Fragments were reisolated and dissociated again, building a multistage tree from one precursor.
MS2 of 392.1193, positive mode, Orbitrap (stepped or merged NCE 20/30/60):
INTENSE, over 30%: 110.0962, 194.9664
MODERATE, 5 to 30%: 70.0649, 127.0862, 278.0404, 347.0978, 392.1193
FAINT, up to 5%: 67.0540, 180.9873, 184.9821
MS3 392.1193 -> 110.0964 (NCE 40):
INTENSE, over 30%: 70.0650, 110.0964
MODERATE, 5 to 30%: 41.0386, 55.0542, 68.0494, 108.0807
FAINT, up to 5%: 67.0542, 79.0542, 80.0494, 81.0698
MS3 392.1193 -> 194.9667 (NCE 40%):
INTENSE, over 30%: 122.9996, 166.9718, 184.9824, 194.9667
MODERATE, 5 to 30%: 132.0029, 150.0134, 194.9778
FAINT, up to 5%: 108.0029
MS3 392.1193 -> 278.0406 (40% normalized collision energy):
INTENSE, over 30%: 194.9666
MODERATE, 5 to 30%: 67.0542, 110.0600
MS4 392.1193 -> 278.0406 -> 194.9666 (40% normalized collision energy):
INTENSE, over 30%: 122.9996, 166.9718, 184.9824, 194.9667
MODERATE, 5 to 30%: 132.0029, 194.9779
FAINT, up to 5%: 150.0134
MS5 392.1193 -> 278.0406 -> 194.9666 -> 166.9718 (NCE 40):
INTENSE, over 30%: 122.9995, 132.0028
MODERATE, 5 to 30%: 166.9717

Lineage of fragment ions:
C19H23ClN3O2S+ -(C12H11ClN2O2S)-> C7H12N+
C19H23ClN3O2S+ -(C10H19N3O)-> C9H4ClOS+
C19H23ClN3O2S+ -(C5H10N2O)-> C14H13ClNOS+ -(C5H9N)-> C9H4ClOS+ -(CO)-> C8H4ClS+
adduct	[M+H]+
formula	C19H22ClN3O2S
smiles	NC(=O)C1CCCN1C1CCN(C(=O)c2cc3c(Cl)cccc3s2)CC1
